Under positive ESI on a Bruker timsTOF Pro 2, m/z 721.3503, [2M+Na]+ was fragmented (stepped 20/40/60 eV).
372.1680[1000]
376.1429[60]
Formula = C21H23N3O2
